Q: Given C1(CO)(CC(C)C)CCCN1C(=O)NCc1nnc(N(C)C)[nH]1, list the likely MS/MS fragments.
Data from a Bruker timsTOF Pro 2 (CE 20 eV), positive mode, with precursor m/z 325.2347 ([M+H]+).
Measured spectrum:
m/z|RA
125.0828|28.2
140.1441|14.9
141.1284|4.4
142.1093|63.4
149.0968|3.5
156.1394|2.1
158.1545|100.0
166.1236|5.7
168.0886|34.6
184.1341|25.5
307.2248|17.5
325.2358|57.8
